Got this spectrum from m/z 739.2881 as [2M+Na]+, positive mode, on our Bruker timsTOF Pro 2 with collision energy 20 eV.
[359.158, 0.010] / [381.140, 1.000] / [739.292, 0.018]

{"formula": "C20H20F2N2O2"}
